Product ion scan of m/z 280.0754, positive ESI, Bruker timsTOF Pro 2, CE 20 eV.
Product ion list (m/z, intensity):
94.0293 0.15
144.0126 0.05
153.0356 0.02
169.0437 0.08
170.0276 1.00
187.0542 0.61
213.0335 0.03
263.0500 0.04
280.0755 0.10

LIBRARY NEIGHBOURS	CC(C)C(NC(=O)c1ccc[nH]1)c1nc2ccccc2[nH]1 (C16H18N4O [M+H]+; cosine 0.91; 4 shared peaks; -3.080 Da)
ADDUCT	[M+H]+
CANDIDATE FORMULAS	C12H13N3O3S (+1.3 ppm), C8H12F2N5O2P (-5.5 ppm), C7H13F4N3O2S (+6.0 ppm); 39 CHNOPSFCl formulas within 10 ppm
FORMULA	C12H13N3O3S
NEUTRAL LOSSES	H3N (ammonia) to 263.0500
SMILES	C(C)(NC(=O)c1ccc[nH]1)c1nc(C)c(C(=O)O)s1
